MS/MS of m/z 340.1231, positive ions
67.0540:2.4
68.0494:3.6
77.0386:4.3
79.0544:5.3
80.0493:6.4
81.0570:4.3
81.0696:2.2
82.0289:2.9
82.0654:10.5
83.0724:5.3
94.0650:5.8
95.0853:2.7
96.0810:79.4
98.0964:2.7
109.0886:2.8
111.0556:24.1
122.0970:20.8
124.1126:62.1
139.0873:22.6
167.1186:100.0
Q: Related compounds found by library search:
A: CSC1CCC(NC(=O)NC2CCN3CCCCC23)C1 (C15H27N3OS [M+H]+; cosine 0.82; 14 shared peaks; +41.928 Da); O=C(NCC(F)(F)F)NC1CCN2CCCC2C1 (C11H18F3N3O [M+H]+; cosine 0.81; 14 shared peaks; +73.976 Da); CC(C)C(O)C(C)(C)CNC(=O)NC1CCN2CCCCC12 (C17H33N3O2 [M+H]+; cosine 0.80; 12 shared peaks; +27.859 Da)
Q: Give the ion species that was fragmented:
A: [M+H]+
Q: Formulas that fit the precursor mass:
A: C13H22FNO6S (+1.9 ppm), C16H19ClFN3O2 (+2.5 ppm), C11H19ClF5N3O (+6.3 ppm), C18H18N3O2P (+6.4 ppm), C9H15F6N5O2 (+8.3 ppm); 64 CHNOPSFCl formulas within 10 ppm
Q: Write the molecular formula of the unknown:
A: C16H19ClFN3O2
Q: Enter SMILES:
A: O=C(Nc1cc(Cl)ccc1F)C(=O)NC1CCN2CCCCC12
Q: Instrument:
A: Bruker timsTOF Pro 2
Q: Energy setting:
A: 60 eV
Q: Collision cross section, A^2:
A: 188.2
